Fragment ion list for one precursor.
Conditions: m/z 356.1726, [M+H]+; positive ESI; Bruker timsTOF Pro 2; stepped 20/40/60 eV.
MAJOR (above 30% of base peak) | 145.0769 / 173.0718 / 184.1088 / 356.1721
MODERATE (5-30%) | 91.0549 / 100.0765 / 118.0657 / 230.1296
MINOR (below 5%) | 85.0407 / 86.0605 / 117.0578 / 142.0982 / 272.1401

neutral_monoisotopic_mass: 355.1644
Ion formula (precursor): C18H22N5O3+
Formula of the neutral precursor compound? C18H21N5O3
Give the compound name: 2-(1-methyl-1H-indazol-3-yl)-1-[(2R,6R)-2-methyl-6-(5-methyl-1,3,4-oxadiazol-2-yl)morpholin-4-yl]ethan-1-one
Please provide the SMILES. Cc1nnc(C2CN(C(=O)Cc3nn(C)c4ccccc34)CC(C)O2)o1
